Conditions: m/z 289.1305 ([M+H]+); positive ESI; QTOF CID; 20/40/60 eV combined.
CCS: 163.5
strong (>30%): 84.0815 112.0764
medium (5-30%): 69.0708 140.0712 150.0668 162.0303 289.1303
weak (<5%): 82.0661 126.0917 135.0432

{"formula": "C14H16N4O3", "fragments": "162.0303 C7H4N3O2+, 150.0668 C7H8N3O+, 112.0764 C6H10NO+, 84.0815 C5H10N+, 69.0708 C5H9+", "name": "3-[3-(2-methoxypyridin-3-yl)-1,2,4-oxadiazol-5-yl]-3-methylpiperidin-2-one", "smiles": "COc1ncccc1-c1noc(C2(C)CCCNC2=O)n1"}
